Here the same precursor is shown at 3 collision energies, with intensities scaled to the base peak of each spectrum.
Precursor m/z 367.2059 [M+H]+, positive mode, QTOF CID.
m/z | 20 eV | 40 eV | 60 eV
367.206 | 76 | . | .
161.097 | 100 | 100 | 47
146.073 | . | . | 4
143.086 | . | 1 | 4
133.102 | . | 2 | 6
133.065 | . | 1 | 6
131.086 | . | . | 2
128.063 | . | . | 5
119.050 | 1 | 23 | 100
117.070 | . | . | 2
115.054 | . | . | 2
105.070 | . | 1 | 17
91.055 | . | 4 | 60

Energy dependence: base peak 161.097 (C11H13O+) at low CE -> 119.050 (C8H7O+) at high CE.
Top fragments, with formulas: 161.097 C11H13O+, 119.050 C8H7O+, 105.070 C8H9+, 91.055 C7H7+
What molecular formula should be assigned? C19H30N2O3S
What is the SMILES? CCCS(=O)(=O)NC1CCN(Cc2cccc3c2OC(C)(C)C3)CC1
